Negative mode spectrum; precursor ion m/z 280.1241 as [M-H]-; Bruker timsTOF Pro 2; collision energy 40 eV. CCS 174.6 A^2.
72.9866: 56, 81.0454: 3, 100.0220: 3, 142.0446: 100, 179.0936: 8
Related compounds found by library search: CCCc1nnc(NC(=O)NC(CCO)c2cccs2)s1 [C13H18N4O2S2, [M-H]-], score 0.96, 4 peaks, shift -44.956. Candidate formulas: C12H19N5OS (+1.2 ppm), C14H20ClN3O (+6.7 ppm), C8H19N5O6 (-7.7 ppm); 18 CHNOPSFCl formulas within 10 ppm. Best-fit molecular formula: C12H19N5OS. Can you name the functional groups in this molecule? tertiary amine, urea. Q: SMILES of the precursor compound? N1(CCNC(=O)Nc2nnc(C(C)C)s2)CC=CC1.
